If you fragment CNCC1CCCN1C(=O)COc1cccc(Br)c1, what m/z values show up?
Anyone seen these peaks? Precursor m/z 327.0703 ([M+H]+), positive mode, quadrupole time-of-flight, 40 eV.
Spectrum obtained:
above 30% of base peak: m/z 84.081; 125.084; 184.959; 296.029
5-30%: m/z 82.066; 83.073; 97.089; 112.076; 127.124; 154.950; 186.093; 200.108; 217.111
below 5%: m/z 68.050; 96.081; 156.965; 243.997; 297.036
Ion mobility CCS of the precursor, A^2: 157.6
